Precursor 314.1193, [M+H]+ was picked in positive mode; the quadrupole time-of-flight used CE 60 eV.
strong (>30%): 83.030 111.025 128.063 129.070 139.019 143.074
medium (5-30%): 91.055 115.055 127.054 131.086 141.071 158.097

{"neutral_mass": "313.1114", "formula": "C18H16FNO3", "rdbe": "11", "smiles": "O=C(c1ccc(F)cc1O)N1CCC2(C1)OCc1ccccc12", "name": "5-fluoro-2-({3H-spiro[2-benzofuran-1,3'-pyrrolidin]-1'-yl}carbonyl)phenol"}
